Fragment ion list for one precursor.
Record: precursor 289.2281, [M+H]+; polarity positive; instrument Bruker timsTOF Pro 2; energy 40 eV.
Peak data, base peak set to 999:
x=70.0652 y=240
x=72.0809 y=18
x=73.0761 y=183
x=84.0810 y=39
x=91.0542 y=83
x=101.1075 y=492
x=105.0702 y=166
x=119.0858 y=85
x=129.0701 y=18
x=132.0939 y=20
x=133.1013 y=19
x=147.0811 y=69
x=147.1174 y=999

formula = C18H28N2O
groups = amide, secondary amine, benzene ring, pyrrolidine
smiles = C(C)(C)c1ccc(C(C)CC(=O)N(C)C2CCNC2)cc1
